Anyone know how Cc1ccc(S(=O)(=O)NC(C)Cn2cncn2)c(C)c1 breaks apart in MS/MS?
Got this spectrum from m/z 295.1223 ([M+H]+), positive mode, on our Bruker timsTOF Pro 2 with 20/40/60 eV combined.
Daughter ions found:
(70.0403,15.0); (77.0388,25.3); (79.0545,22.7); (103.0549,16.8); (105.0707,100.0); (169.0328,37.4); (171.0297,2.6); (226.0908,31.3); (228.0887,2.1); (295.1230,31.7)
